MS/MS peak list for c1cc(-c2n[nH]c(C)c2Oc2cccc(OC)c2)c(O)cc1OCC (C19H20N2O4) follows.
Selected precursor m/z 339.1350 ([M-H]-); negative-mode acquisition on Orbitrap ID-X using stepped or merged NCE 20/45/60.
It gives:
**TALL (over 30%)** 134.0241,203.0454,310.0951,339.1343
**MEDIUM (5 to 30%)** 159.0558,187.0504
**SHORT (up to 5%)** 123.0445,240.0658
